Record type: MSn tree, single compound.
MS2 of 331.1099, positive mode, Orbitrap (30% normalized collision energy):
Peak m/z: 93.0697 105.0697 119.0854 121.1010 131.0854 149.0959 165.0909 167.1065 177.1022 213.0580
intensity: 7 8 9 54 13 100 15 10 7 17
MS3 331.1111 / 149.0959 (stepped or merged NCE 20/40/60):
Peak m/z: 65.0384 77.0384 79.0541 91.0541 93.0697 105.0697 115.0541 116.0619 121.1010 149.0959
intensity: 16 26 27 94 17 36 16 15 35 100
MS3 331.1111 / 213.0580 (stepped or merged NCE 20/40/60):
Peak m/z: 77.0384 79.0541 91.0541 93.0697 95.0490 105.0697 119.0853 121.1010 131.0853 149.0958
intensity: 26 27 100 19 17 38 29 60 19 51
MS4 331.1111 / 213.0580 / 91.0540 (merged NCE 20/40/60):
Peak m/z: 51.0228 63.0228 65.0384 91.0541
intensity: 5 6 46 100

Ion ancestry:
C17H19N2O3S+, minus C7H6N2O2S gives C10H13O+
C17H19N2O3S+, minus C7H6N2 gives C10H13O3S+
Ionization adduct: [M+H]+
Elemental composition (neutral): C17H18N2O3S
Structure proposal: COc1c(C)cc(S(=O)(=O)n2cnc3ccccc32)c(C)c1C
